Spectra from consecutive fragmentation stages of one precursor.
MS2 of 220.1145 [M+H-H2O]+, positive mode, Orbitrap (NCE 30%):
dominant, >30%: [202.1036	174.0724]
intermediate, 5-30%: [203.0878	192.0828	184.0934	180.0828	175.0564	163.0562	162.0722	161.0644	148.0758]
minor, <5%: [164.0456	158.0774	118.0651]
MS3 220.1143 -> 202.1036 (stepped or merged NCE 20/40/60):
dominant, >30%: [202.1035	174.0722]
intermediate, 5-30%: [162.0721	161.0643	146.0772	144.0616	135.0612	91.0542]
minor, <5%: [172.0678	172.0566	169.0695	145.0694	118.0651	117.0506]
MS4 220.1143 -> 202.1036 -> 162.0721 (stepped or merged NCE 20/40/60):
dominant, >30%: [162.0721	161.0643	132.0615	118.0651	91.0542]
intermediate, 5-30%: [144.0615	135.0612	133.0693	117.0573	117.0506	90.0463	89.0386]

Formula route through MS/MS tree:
C11H15BNO3+ -(H2O)-> C11H13BNO2+ -(C3H4)-> C8H9BNO2+
FORMULA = C11H16BNO4
CLASS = Phenol ethers
SMILES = NCC1OB(O)c2c(OCCCO)cccc21
NAME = Epetraborole
